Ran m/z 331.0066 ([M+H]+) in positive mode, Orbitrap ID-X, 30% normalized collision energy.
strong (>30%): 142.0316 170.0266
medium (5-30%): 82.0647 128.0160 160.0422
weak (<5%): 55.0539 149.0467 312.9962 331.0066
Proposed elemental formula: C13H12Cl2N2O2S. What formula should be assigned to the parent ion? C13H13Cl2N2O2S+. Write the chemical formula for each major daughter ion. 170.0266 C7H8NO2S+; 142.0316 C6H8NOS+; 128.0160 C5H6NOS+. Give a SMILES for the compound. Cc1nc(SCC(=O)Nc2ccc(Cl)cc2Cl)oc1C.
